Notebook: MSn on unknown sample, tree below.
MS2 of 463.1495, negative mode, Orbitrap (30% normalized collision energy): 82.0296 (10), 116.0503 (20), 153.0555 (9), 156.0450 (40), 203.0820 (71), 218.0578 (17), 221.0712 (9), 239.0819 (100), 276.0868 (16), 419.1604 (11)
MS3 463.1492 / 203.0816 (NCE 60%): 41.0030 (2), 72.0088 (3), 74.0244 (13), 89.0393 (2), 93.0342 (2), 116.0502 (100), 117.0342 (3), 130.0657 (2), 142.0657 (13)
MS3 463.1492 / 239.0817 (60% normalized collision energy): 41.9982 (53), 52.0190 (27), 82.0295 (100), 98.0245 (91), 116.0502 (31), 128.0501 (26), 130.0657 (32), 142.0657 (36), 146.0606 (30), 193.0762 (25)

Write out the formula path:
C25H23N2O7-, minus C14H12O5 gives C11H11N2O2-
1. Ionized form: [M-H]-
2. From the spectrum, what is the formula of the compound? C25H24N2O7
3. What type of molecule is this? Carboxylic acids and derivatives
4. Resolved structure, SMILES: COc1cc(OC)c2c(C)c(CC(=O)NC(Cc3c[nH]c4ccccc34)C(=O)O)c(=O)oc2c1
5. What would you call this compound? EiM07-20344
